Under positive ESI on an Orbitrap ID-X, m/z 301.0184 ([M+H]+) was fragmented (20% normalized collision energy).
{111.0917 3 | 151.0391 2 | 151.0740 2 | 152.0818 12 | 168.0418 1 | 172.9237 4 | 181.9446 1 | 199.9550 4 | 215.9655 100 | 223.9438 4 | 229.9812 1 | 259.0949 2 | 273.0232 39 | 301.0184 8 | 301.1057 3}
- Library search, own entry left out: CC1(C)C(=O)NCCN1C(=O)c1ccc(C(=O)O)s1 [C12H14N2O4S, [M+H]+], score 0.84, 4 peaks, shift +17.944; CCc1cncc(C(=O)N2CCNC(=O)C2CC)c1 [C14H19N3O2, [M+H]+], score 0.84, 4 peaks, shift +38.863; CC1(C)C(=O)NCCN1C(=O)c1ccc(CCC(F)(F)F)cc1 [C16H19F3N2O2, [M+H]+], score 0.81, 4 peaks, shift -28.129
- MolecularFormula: C11H13BrN2O3
- Write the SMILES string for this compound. CCC1C(=O)NCCN1C(=O)c1ccc(Br)o1
